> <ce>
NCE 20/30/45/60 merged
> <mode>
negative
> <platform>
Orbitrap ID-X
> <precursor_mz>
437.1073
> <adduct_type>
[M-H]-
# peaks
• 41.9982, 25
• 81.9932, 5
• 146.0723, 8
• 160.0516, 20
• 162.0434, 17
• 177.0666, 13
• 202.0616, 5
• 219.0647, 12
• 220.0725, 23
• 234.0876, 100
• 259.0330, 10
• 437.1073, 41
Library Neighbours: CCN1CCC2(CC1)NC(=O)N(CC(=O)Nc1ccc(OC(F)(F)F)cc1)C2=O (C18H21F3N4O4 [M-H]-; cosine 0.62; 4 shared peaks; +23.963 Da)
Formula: C19H17F3N4O5
Diagnostic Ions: 41.9982 = cyanate
Rdbe: 12
Smiles: COc1c(C)cnc2c1c(=O)n(CC(=O)Nc1ccc(OC(F)(F)F)cc1)c(=O)n2C
